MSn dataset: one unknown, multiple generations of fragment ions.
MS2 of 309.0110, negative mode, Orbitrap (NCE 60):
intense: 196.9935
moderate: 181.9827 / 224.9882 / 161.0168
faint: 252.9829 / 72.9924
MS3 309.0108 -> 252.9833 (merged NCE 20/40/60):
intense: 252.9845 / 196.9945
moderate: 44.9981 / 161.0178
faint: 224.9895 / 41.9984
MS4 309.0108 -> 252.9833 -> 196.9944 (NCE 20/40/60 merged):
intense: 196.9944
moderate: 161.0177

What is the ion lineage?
C13H10ClN2O3S- -(C3H4O)-> C10H6ClN2O2S- -(C2O2)-> C8H6ClN2S-
1. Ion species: [M-H]-
2. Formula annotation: C13H11ClN2O3S
3. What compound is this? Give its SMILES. Cc1ccc(Cl)c2sc(NC(=O)C3=COCCO3)nc12
